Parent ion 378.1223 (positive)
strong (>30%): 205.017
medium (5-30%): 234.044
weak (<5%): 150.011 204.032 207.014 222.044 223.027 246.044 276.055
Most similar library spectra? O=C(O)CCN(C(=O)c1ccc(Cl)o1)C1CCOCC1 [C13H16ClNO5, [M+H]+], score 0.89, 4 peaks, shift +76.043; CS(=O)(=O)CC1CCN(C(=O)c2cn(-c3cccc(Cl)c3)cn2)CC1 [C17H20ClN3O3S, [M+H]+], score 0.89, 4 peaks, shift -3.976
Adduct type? [M+H]+
Monoisotopic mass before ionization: 377.1142
Top-ranked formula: C18H20ClN3O4
Determine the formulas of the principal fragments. 234.044 C11H9ClN3O+, 205.017 C10H6ClN2O+
Putative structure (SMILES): O=C(O)CCN(C(=O)c1cc(-c2ccc(Cl)cc2)n[nH]1)C1CCOCC1
Which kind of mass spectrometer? Bruker timsTOF Pro 2
Collision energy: 40 eV
Collision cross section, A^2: 194.0
